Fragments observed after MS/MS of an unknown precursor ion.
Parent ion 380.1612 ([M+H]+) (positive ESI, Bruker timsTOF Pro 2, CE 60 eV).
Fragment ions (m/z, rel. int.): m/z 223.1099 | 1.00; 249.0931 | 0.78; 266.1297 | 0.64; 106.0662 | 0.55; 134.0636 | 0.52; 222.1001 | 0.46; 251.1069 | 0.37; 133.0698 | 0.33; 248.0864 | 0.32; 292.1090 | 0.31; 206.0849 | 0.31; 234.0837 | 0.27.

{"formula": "C21H21N3O4", "smiles": "c1cc(OC)cc(-c2cc(NC(=O)C3COCCO3)n(-c3ccccc3)n2)c1"}
